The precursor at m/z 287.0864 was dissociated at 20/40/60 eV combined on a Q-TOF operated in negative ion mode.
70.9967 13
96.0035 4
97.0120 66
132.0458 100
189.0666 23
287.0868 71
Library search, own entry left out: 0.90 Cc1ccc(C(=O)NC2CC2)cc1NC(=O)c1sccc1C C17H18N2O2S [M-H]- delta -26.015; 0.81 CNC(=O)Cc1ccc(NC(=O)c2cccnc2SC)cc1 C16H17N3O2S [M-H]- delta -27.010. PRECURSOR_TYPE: [M-H]-. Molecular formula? C15H16N2O2S. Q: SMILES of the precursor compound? CNC(=O)Cc1ccc(NC(=O)c2sccc2C)cc1. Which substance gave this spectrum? 3-methyl-N-{4-[(methylcarbamoyl)methyl]phenyl}thiophene-2-carboxamide.
